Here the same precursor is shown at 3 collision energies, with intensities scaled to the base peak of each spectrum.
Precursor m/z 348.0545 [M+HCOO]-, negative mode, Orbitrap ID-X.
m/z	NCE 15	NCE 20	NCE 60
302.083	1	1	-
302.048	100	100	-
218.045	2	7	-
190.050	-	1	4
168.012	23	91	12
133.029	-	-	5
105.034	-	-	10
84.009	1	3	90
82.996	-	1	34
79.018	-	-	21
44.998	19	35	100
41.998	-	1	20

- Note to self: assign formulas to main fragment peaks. 302.048 C15H12NO4S-, 168.012 C7H6NO2S-, 84.009 C3H2NO2-, 82.996 C4H3S-, 79.018 C5H3O-, 41.998 CNO-
- what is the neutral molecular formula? C15H13NO4S
- Top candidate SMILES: O=C(NCC(O)c1ccc(-c2ccco2)o1)c1cccs1
